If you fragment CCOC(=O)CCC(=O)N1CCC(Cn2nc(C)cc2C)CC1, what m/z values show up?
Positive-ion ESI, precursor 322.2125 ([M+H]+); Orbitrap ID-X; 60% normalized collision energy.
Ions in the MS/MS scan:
55.0176 : 143
73.0281 : 176
79.0539 : 260
81.0696 : 659
84.0441 : 38
84.0808 : 59
97.0758 : 282
98.0962 : 999
100.0391 : 142
101.0231 : 458
109.0758 : 536
149.1073 : 37
152.1069 : 75
177.1388 : 713
248.1764 : 40
276.1716 : 90
